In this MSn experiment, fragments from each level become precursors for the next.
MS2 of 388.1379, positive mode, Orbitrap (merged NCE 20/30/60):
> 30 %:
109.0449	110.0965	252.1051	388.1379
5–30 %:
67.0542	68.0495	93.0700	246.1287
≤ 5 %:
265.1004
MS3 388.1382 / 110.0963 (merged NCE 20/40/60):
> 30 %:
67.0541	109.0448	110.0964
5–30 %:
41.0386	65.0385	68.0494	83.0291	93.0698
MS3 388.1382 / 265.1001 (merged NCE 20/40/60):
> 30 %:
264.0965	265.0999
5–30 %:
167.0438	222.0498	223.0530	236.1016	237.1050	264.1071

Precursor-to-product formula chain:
C21H23FNO3S+, minus C14H11FO3S gives C7H12N+
{"adduct": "[M+H]+", "formula": "C21H22FNO3S", "smiles": "c1cccc(S(=O)(=O)C2CC3CCC(C2)N3C(=O)Cc2ccc(F)cc2)c1"}
